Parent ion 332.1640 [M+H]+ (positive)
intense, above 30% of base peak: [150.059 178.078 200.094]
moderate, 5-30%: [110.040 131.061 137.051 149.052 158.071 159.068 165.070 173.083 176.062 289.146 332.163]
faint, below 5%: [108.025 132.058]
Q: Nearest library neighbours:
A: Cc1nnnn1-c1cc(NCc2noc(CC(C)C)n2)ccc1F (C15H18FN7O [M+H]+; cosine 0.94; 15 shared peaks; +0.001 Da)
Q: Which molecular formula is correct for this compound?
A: C15H18FN7O
Q: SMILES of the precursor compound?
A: CCCCc1nc(CNc2ccc(F)c(-n3nnnc3C)c2)no1
Q: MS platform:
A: Bruker timsTOF Pro 2
Q: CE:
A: stepped 20/40/60 eV
Q: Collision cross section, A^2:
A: 182.9
